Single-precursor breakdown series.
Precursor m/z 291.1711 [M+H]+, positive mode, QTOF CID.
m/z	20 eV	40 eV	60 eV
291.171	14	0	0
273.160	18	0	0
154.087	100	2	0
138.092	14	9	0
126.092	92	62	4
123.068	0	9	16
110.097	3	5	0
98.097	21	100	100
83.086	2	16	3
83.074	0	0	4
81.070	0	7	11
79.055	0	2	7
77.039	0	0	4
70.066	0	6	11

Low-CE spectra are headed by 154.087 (C8H12NO2+); high-CE spectra are headed by 98.097 (C6H12N+).
Elemental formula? C16H22N2O3. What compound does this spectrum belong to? N-(2-methoxy-5-methylphenyl)-3-methyl-2-oxoazepane-3-carboxamide. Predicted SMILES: COc1ccc(C)cc1NC(=O)C1(C)CCCCNC1=O.
